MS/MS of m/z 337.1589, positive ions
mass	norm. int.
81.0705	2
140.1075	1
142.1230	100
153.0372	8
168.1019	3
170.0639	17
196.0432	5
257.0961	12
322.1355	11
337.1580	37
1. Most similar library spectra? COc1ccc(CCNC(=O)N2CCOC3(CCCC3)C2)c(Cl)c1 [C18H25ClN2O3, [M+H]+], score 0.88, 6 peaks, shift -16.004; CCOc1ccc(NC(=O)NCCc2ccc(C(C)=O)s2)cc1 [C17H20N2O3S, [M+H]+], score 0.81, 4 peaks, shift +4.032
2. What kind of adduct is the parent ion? [M+H]+
3. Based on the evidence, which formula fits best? C17H24N2O3S
4. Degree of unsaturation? 7
5. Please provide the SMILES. CS(=O)c1ccc(CNC(=O)N2CCOC3(CCCC3)C2)cc1
6. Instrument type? Bruker timsTOF Pro 2
7. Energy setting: 20 eV
